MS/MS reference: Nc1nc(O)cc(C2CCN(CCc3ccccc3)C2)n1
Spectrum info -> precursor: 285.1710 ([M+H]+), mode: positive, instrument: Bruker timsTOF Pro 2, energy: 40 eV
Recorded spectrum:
77.039 79 C6H5+
79.055 104 C6H7+
103.055 91 C8H7+
105.071 999 C8H9+
109.077 66 C6H9N2+
110.061 199
138.067 65 C6H8N3O+
152.083 711 C7H10N3O+
193.109 70 C9H13N4O+
226.123 84
283.156 176
285.171 63 C16H21N4O+
Ion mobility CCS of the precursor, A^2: 162.5
